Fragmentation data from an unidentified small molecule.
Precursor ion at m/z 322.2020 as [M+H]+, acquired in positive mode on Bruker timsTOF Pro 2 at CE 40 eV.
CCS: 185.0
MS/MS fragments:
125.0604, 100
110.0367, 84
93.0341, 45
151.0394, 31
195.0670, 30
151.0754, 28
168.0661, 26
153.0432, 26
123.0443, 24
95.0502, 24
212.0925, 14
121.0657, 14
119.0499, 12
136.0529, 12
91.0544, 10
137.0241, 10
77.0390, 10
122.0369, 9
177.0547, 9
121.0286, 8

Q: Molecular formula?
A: C18H27NO4
Q: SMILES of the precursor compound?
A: COc1ccc(C(=O)NC2CCCCCCC2)cc1OCCO
